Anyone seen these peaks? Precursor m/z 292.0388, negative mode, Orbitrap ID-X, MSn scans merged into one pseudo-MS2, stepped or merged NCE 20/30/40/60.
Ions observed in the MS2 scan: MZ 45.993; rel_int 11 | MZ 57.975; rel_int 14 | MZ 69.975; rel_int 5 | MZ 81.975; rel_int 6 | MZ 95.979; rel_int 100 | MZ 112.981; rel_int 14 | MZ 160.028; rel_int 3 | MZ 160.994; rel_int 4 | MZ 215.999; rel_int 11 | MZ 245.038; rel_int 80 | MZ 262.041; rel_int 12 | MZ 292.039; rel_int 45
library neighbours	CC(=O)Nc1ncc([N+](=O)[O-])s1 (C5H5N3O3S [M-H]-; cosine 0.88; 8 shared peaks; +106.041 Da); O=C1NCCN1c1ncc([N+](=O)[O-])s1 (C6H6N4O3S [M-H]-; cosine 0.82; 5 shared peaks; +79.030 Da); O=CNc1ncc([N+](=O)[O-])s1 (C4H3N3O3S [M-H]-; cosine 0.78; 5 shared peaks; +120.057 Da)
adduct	[M-H]-
candidate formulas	C7H18Cl2N3O3P (-0.7 ppm), C12H11N3O4S (-3.2 ppm), C12H17ClFNS2 (-4.8 ppm); 26 CHNOPSFCl formulas within 5 ppm
formula	C12H11N3O4S
precursor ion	C12H10N3O4S-
fragments	262.041 C12H10N2O3S-; 245.038 C12H9N2O2S-; 215.999 C10H4N2O2S-; 112.981 C3HN2OS-; 95.979 C3N2S-; 81.975 C3NS-; 45.993 NO2-
neutral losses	NO (nitric oxide) to 262.041
smiles	CCOc1ccc(C(=O)Nc2ncc([N+](=O)[O-])s2)cc1
